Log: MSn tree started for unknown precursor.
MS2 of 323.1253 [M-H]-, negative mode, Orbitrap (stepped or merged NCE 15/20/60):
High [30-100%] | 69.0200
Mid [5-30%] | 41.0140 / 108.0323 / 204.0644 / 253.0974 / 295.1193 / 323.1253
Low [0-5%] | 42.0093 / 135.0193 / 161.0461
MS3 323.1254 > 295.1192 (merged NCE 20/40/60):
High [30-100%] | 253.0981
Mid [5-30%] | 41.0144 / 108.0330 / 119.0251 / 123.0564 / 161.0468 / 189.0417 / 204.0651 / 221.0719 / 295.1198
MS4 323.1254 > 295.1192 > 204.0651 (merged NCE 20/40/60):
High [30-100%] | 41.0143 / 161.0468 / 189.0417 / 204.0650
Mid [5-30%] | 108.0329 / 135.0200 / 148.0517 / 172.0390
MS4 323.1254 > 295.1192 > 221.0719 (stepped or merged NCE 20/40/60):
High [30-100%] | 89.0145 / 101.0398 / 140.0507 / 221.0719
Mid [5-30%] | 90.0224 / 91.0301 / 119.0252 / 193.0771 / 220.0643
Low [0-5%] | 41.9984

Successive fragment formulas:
C16H15N6O2- -(N2)-> C16H15N4O2- -(C2H6N2O)-> C14H9N2O-
FORMULA	C16H16N6O2
SMILES	COc1ncccc1NC(=O)C(Cc1ccccc1)n1cnnn1
